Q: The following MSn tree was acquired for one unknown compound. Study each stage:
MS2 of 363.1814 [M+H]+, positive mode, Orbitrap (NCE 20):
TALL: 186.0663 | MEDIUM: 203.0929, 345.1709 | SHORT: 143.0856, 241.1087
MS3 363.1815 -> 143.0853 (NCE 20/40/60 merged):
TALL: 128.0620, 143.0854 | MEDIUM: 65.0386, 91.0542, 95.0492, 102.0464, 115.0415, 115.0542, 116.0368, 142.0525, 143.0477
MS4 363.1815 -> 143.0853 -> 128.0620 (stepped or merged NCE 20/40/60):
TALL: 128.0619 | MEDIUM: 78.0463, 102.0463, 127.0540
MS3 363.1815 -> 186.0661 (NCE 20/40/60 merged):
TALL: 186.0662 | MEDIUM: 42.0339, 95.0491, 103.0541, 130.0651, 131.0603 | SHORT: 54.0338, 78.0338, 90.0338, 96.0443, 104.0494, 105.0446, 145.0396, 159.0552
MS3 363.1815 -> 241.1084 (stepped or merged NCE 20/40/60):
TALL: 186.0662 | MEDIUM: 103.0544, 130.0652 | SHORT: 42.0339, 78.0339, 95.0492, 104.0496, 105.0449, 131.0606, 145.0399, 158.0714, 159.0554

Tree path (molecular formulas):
C21H23N4O2+ -(C10H12N4O2)-> C11H11+ -(CH3)-> C10H8+
C21H23N4O2+ -(C11H15NO)-> C10H8N3O+
C21H23N4O2+ -(C8H10O)-> C13H13N4O+
Q: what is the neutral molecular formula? C21H22N4O2
Give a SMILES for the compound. c1c(C(=O)NCC2(C(O)c3ccccc3)CC2)c(-c2cccnc2)nn1C
